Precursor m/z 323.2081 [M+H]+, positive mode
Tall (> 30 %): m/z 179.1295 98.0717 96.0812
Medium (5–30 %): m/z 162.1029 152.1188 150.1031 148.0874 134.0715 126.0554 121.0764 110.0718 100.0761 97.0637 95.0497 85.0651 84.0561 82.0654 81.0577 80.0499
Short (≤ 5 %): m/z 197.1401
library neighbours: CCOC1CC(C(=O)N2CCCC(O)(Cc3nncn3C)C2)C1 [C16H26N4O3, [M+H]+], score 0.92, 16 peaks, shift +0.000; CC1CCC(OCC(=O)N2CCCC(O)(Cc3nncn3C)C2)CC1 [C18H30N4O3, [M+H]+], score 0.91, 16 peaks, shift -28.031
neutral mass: 322.2005
candidate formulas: C16H26N4O3 (+1.0 ppm), C10H27N8O2P (+4.2 ppm), C12H22N10O (+9.4 ppm), C13H30N4O3S (-9.4 ppm); 18 CHNOPSFCl formulas within 10 ppm
formula: C16H26N4O3
precursor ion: C16H27N4O3+
smiles: COC1(CC(=O)N2CCCC(O)(Cc3nncn3C)C2)CCC1
name: 1-{3-hydroxy-3-[(4-methyl-4H-1,2,4-triazol-3-yl)methyl]piperidin-1-yl}-2-(1-methoxycyclobutyl)ethan-1-one
instrument: Bruker timsTOF Pro 2
collision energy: 60 eV
ccs: 173.2
